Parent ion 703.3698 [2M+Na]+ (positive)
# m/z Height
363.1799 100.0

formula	C19H24N4O2
fragments	363.1799 C19H24N4NaO2+
smiles	CCn1cc(NC(=O)C(=O)N2CCCC2c2cccc(C)c2C)cn1
name	2-[2-(2,3-dimethylphenyl)pyrrolidin-1-yl]-N-(1-ethyl-1H-pyrazol-4-yl)-2-oxoacetamide
instrument	Bruker timsTOF Pro 2
collision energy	60 eV
ccs	261.6
